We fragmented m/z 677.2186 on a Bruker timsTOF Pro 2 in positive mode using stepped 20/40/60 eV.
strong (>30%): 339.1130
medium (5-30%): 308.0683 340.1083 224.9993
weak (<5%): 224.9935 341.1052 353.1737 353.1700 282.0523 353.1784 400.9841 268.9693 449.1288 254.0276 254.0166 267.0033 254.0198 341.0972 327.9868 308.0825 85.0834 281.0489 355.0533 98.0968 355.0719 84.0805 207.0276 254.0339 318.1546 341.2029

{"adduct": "[2M+H]+", "formula": "C14H18N4O4S", "smiles": "CNCC1CCCN1S(=O)(=O)c1ccc2[nH]c(=O)[nH]c(=O)c2c1"}
